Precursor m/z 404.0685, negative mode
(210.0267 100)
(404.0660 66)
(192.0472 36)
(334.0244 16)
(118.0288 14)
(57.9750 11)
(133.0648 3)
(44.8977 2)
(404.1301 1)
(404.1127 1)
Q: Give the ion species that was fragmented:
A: [M-H]-
Q: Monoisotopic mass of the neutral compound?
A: 405.0759
Q: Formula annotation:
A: C19H14F3N3O2S
Q: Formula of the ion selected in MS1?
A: C19H13F3N3O2S-
Q: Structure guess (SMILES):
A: CC1(C)C(=O)N(c2ccc(C#N)c(C(F)(F)F)c2)C(=S)N1c1ccc(O)cc1
Q: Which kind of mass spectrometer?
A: Orbitrap ID-X
Q: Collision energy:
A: NCE 20
